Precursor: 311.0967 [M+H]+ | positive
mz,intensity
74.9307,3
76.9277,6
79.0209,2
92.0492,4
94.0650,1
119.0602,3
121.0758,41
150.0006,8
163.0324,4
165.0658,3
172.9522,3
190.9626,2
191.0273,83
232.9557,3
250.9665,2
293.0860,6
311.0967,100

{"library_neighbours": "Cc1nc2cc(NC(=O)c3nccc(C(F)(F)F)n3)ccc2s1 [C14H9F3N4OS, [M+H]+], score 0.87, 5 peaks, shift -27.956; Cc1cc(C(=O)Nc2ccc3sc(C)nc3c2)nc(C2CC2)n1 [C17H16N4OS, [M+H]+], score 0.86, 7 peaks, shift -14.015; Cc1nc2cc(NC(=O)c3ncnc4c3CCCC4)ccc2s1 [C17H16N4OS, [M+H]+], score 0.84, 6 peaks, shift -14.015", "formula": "C16H14N4OS", "neutral_losses": "H2O (water) to 293.0860", "smiles": "Cc1nc2cc(NC(=O)c3cc4c(nn3)CCC4)ccc2s1", "instrument": "Orbitrap ID-X", "collision_energy": "NCE 20/45/60 merged"}
